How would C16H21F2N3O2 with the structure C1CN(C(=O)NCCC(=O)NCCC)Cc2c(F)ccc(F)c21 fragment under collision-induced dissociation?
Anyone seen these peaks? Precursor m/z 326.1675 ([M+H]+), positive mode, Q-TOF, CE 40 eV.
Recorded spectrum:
Mz:70.029; int:43; ion:C3H4NO+
Mz:86.060; int:22; ion:C4H8NO+
Mz:98.024; int:89; ion:C4H4NO2+
Mz:114.092; int:230; ion:C6H12NO+
Mz:115.050; int:22; ion:C4H7N2O2+
Mz:127.035; int:31; ion:C7H5F2+
Mz:133.046; int:75
Mz:141.052; int:22; ion:C8H7F2+
Mz:148.056; int:25
Mz:150.072; int:27; ion:C9H9FN+
Mz:151.036; int:23; ion:C9H5F2+
Mz:153.052; int:520; ion:C9H7F2+
Mz:157.098; int:261; ion:C7H13N2O2+
Mz:170.078; int:758; ion:C9H10F2N+
Mz:178.047; int:234; ion:C10H6F2N+
Mz:196.057; int:1000; ion:C10H8F2NO+
